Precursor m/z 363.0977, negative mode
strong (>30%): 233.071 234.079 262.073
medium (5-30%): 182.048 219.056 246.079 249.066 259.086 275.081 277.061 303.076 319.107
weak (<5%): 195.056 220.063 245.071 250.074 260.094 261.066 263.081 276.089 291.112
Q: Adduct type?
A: [M-H]-
Q: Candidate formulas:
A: C16H20F3O4P (-0.4 ppm), C23H21ClS (-0.7 ppm), C20H16N2O5 (-2.6 ppm), C14H21ClF4O4 (-4.0 ppm); 65 CHNOPSFCl formulas within 5 ppm
Q: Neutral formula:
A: C20H16N2O5
Q: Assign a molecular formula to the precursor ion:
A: C20H15N2O5-
Q: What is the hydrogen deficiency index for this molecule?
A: 14
Q: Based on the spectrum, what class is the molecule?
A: Camptothecins
Q: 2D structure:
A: CCC1(O)C(=O)OCc2c1cc1n(c2=O)Cc2cc3c(O)cccc3nc2-1
Q: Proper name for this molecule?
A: 10-Hydroxycamptothecin
Q: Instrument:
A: Orbitrap ID-X
Q: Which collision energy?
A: NCE 60
